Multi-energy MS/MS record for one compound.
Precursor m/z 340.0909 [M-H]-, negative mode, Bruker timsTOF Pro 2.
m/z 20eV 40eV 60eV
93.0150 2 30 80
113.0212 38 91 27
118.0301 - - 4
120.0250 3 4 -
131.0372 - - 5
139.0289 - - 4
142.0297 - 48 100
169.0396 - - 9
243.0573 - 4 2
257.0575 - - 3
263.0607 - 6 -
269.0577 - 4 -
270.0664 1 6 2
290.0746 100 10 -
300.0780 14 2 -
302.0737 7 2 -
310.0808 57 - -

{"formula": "C18H13F2N3O2", "smiles": "c12ccccc1oc1c(NC(CO)c3c(F)cccc3F)ncnc12"}
